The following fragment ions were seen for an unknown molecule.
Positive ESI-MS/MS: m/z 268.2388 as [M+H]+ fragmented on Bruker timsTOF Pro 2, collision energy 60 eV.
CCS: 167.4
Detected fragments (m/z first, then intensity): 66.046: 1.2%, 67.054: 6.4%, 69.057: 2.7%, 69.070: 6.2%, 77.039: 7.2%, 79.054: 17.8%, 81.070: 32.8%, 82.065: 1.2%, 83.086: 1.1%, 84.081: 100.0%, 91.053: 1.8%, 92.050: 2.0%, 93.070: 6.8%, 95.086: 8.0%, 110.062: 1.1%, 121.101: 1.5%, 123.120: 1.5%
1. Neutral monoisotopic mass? 267.2311
2. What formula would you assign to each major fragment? 95.086 C7H11+; 93.070 C7H9+; 84.081 C5H10N+; 81.070 C6H9+; 79.054 C6H7+
3. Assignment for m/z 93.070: C7H9+
4. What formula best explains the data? C15H29N3O
5. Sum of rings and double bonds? 3
6. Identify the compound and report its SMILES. CC1(C)CC(NC(=O)NC2CCCC2)CC(C)(C)N1
